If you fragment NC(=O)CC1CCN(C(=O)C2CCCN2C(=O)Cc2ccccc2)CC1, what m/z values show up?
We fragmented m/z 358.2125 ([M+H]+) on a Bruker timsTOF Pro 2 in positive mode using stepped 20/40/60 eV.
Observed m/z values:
mz=70.066 | h=27 | id=C4H8N+
mz=91.055 | h=21 | id=C7H7+
mz=126.092 | h=2 | id=C7H12NO+
mz=143.119 | h=8 | id=C7H15N2O+
mz=188.108 | h=100 | id=C12H14NO+
mz=216.103 | h=79 | id=C13H14NO2+
mz=240.172 | h=2 | id=C12H22N3O2+
mz=358.214 | h=3 | id=C20H28N3O3+
Ion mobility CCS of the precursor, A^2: 179.7
